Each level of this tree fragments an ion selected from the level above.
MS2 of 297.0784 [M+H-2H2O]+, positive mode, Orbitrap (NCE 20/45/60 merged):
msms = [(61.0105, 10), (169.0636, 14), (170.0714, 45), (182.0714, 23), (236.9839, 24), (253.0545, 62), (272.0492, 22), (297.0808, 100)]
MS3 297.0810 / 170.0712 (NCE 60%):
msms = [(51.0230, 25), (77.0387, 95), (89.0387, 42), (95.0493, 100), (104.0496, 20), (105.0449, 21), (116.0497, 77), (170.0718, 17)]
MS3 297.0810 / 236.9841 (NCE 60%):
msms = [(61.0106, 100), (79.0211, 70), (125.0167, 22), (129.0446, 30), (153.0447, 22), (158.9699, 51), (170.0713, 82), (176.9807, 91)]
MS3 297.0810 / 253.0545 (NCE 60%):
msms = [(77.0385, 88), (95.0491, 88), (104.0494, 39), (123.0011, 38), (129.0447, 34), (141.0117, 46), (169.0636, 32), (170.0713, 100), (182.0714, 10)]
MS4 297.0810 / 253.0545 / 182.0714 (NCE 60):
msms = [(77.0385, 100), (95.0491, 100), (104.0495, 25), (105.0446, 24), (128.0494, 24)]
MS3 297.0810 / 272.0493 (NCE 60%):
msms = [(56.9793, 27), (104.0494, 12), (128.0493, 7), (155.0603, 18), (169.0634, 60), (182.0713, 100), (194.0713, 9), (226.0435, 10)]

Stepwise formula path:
C17H14ClN2O+, minus C4H12 gives C13H2ClN2O+
C17H14ClN2O+, minus C2H4O gives C15H10ClN2+
Which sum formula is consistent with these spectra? C17H17ClN2O3. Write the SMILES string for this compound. C1CC(Oc2cc(C(=O)Nc3cc(Cl)ccc3C)ccn2)CO1.
